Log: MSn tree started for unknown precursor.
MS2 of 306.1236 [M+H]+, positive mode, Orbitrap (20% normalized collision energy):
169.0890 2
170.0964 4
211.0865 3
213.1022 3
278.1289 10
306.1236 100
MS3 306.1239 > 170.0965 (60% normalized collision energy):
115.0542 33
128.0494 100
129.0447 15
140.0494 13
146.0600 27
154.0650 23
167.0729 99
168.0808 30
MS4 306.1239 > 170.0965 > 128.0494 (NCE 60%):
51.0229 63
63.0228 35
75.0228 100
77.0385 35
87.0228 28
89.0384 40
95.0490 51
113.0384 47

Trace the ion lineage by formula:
C18H16N3O2+ -(C6H4N2O2)-> C12H12N+ -(C3H6)-> C9H6N+
Determine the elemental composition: C18H15N3O2. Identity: 2-cyclopropyl-N'-(3-furylmethylene)quinoline-4-carbohydrazide. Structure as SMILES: O=C(NN=Cc1ccoc1)c1cc(C2CC2)nc2ccccc12.
